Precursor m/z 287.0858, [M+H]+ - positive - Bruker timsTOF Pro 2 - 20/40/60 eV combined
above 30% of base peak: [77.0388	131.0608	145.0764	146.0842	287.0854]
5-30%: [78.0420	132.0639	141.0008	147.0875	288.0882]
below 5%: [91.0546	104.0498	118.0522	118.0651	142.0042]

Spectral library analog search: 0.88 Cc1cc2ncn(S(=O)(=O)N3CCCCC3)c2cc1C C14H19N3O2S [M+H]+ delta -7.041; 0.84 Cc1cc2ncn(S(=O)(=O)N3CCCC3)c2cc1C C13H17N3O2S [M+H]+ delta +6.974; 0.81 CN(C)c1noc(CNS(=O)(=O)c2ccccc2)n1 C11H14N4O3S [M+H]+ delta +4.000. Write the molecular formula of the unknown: C15H14N2O2S. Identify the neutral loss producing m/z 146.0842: C6H5O2S. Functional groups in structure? benzene ring; imidazole. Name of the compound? 1-(benzenesulfonyl)-5,6-dimethyl-1H-1,3-benzodiazole. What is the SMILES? Cc1cc2ncn(S(=O)(=O)c3ccccc3)c2cc1C.
